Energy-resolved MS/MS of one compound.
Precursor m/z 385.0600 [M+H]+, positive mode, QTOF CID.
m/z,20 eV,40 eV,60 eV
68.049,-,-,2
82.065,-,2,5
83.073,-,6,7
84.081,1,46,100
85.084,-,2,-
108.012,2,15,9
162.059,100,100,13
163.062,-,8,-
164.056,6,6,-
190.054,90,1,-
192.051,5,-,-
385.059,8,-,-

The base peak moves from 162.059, C6H12NO2S+, at the lowest energy to 84.081, C5H10N+, at the highest.
Formula: C14H16ClF3N2O3S
Smiles: CS(=O)(=O)N1CCCC(C(=O)Nc2ccc(Cl)c(C(F)(F)F)c2)C1
